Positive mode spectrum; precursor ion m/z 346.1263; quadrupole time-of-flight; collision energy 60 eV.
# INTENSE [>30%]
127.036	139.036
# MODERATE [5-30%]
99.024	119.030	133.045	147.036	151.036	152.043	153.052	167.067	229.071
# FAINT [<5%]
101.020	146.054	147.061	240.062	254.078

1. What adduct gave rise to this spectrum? [M+H]+
2. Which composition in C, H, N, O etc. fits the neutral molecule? C19H17F2NO3
3. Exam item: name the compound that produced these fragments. 3-[1-(2,4-difluorophenyl)cyclobutaneamido]-4-methylbenzoic acid
4. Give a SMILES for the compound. Cc1ccc(C(=O)O)cc1NC(=O)C1(c2ccc(F)cc2F)CCC1
